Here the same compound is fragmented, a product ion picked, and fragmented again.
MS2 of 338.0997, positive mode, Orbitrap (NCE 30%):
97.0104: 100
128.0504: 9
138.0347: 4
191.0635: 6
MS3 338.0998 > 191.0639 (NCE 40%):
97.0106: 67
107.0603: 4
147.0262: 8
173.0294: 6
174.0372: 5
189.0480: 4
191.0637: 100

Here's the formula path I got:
C15H20N3O2S2+ -(C5H9NO2S)-> C10H11N2S+
{"adduct": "[M+H]+", "formula": "C15H19N3O2S2", "smiles": "CS(=O)(=O)c1ccc(N2CCN(Cc3cccs3)CC2)nc1"}
